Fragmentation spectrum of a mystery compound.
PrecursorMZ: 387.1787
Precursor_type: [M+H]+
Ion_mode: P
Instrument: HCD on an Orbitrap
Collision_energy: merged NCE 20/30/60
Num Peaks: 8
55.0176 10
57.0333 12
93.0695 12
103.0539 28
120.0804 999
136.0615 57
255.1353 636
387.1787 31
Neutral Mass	386.1703
Fragments	255.1353 C13H15N6+; 136.0615 C5H6N5+; 120.0804 C8H10N+
Diagnostic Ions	136.0615 = protonated adenine
Formula	C18H22N6O4
Rdbe	11
Name	APNEA
Smiles	Nc1ccc(CCNc2ncnc3c2ncn3C2OC(CO)C(O)C2O)cc1
